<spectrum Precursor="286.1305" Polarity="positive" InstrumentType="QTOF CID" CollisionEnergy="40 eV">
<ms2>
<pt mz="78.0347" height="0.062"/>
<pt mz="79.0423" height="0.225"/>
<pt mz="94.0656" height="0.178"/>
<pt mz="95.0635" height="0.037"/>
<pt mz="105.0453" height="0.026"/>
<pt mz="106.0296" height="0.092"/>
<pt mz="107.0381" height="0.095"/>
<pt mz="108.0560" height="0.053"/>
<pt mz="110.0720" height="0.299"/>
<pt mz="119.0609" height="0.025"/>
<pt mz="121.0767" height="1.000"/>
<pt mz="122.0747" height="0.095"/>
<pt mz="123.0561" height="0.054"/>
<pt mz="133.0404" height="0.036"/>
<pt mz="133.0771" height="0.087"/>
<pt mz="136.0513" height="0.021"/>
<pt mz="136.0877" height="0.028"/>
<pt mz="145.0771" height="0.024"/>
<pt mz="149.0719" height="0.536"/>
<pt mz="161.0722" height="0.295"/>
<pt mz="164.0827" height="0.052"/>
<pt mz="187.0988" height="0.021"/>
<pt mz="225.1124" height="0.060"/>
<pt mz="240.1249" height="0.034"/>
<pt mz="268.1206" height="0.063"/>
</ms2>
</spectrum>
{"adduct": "[M+H]+", "formula": "C14H15N5O2", "smiles": "Cn1cc(N2CCC(NC(=O)c3ccncc3)C2=O)cn1"}
